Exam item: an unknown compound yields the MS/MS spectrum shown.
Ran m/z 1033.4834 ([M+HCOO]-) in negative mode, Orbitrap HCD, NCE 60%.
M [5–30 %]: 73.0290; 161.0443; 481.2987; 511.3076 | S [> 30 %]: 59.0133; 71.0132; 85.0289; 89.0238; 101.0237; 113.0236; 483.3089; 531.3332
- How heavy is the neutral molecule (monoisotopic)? 988.4879
- Best-matching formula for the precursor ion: C49H77O23-
- Which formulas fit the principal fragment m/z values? 101.0237 C4H5O3-; 85.0289 C4H5O2-; 71.0132 C3H3O2-
- The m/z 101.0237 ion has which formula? C4H5O3-
- m/z 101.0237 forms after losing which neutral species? C45H72O20
- Can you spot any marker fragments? 113.0236 = hexuronic-acid or hexose ring fragment; 59.0133 = acetate or sugar cross-ring ion
- Candidate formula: C48H76O21
- Rings/DBs: 11
- Class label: Prenol lipids
- Origin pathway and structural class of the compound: Terpenoids > Triterpenoids
- What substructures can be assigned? ester, alcohol, methoxy, glycoside
- In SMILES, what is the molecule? COC(=O)C1(C)CCC2(C(=O)OC3OC(CO)C(O)C(O)C3O)CCC3(C)C(=CCC4C5(C)CC(O)C(OC6OCC(OC7OC(CO)C(O)C(O)C7O)C(O)C6O)C(C)(CO)C5CCC43C)C2C1
- Known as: Esculentoside H
- Which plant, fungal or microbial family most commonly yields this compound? Phytolaccaceae
